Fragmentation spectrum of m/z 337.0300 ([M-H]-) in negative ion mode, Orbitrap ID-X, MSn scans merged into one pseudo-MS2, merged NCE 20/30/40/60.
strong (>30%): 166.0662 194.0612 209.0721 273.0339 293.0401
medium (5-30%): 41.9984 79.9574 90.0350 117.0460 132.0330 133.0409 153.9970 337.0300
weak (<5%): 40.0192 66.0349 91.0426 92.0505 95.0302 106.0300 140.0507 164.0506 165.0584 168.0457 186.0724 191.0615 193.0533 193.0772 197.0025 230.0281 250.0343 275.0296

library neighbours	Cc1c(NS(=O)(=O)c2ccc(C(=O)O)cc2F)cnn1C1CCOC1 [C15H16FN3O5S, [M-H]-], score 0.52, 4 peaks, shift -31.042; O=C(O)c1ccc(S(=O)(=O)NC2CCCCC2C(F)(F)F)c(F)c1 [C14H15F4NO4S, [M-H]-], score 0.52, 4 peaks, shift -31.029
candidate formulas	C14H11FN2O5S (0.0 ppm), C12H13F3N2O2S2 (+0.7 ppm), C14H17ClF2OS2 (-1.4 ppm), C7H17ClFN4O4PS (-2.3 ppm), C16H13Cl2FN2O (-4.8 ppm); 62 CHNOPSFCl formulas within 5 ppm
formula	C14H11FN2O5S
precursor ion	C14H10FN2O5S-
fragments	293.0401 C13H10FN2O3S-; 273.0339 C13H9N2O3S-; 153.9970 C6H4NO2S-; 133.0409 C7H5N2O-; 41.9984 CNO-
neutral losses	CO2 (carbon dioxide) to 293.0401
diagnostic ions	41.9984 = cyanate
rdbe	10
smiles	NC(=O)c1ccccc1NS(=O)(=O)c1ccc(C(=O)O)cc1F
